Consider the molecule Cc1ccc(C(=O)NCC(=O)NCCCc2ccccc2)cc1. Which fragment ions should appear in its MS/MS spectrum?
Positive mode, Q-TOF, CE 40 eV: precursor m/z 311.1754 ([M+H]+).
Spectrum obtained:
```
91.055 | 51;
119.050 | 100;
136.113 | 8
```
Collision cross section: 256.6
